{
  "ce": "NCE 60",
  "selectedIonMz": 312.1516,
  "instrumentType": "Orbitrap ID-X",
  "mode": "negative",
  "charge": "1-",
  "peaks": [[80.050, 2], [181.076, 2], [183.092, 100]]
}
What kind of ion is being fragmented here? [M-H]-. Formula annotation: C18H20FN3O. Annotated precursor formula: C18H19FN3O-. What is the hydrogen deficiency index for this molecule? 10. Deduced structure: Cc1cc(NC(=O)NC2CC(C)(F)C2)ccc1-c1ccncc1.
